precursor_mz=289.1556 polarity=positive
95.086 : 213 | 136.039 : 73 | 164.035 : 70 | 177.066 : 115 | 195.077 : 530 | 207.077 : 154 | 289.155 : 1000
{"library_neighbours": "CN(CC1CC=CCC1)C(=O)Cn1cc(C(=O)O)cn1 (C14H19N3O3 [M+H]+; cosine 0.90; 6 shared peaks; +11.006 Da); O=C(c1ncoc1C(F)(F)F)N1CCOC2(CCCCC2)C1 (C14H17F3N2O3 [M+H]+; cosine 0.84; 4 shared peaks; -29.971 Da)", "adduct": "[M+H]+", "formula": "C16H20N2O3", "precursor_ion": "C16H21N2O3+", "smiles": "Cc1nc(C(=O)N(C)CC2CC=CCC2)ccc1C(=O)O", "instrument": "Bruker timsTOF Pro 2", "collision_energy": "20 eV", "ccs": "171.1"}
